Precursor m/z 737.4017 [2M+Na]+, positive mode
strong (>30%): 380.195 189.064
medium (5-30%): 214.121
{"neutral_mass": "357.2052", "formula": "C20H27N3O3", "fragments": "380.195 C20H27N3NaO3+; 214.121 C12H17NNaO+; 189.064 C8H10N2NaO2+", "groups": "lactam, methoxy, urea, benzene ring, pyrrolidine", "smiles": "COc1cccc(CC2CCCN2C(=O)NC2CCN(C3CC3)C2=O)c1", "instrument": "Bruker timsTOF Pro 2", "collision_energy": "60 eV", "ccs": "264.9"}
